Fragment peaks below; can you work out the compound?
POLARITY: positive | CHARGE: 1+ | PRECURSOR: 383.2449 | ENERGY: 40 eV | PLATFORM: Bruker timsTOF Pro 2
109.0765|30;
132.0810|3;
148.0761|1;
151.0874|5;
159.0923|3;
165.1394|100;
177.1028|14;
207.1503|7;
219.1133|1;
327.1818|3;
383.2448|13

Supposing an [M+H]+ ion, M works out to 383.2449 - 1.0073 = 382.2376 Da.
Taking C22H30N4O2 from the 43 candidates at 10 ppm (+2.0 ppm error, RDBE 10).
The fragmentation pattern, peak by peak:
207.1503 C12H19N2O+, loss of C10H12N2O
177.1028 C10H13N2O+, loss of C12H18N2O
165.1394 C10H17N2+, loss of C12H14N2O2
151.0874 C8H11N2O+, loss of C14H20N2O
109.0765 C6H9N2+, loss of C16H22N2O2
Matched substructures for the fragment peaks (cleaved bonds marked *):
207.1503 *C(=O)CCc1c(C)nn(CC(C)C)c1C
177.1028 *N1CCNC(=O)c2c(C)cccc21
165.1394 *Cc1c(C)nn(CC(C)C)c1C
151.0874 *C(=O)CCc1c(C)nn(*)c1C
Correct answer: Cc1cccc2c1C(=O)NCCN2C(=O)CCc1c(C)nn(CC(C)C)c1C with formula C22H30N4O2
